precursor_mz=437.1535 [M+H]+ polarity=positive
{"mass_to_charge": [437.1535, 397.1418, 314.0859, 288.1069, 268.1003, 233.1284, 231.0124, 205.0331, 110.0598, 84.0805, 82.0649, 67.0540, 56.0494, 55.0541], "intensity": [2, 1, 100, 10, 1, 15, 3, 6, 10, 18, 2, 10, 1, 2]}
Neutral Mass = 436.1471
Candidate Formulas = C18H23F3N2O7 (+1.1 ppm), C19H19F3N6O3 (-1.9 ppm), C18H27Cl2F5N2 (-2.1 ppm), C15H29N6O3PS2 (-4.1 ppm); 117 CHNOPSFCl formulas within 5 ppm
Formula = C19H19F3N6O3
Fragments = 314.0859 C12H11F3N5O2+, 233.1284 C13H17N2O2+, 84.0805 C5H10N+
Smiles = COc1ccccc1NC(=O)N1CCC(COc2ccc3nnc(C(F)(F)F)n3n2)C1
Instrument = Orbitrap ID-X
Collision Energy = 30% (normalized)
